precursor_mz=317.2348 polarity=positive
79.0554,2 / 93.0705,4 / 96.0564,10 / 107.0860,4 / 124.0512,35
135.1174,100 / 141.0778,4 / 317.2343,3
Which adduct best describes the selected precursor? [M+H]+
Formula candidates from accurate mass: C15H29FN4O2 (+0.2 ppm), C17H33ClN2O (-2.0 ppm), C18H28N4O (+3.8 ppm), C8H26F2N10O (+5.1 ppm), C18H36S2 (+5.3 ppm); 10 CHNOPSFCl formulas within 10 ppm
Molecular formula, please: C18H28N4O
Which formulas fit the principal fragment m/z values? 135.1174 C10H15+; 124.0512 C5H6N3O+; 96.0564 C4H6N3+
Proposed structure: CCC(NC(=O)CCc1nnc[nH]1)C12CC3CC(CC(C3)C1)C2
Which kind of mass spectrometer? Bruker timsTOF Pro 2
CE: 40 eV
CCS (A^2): 183.3
